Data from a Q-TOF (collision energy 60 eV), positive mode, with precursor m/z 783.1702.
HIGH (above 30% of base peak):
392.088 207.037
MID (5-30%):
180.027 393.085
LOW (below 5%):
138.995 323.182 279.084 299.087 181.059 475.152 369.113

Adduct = [2M+H]+
Formula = C18H15F2N3O3S
Fragments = 392.088 C18H16F2N3O3S+
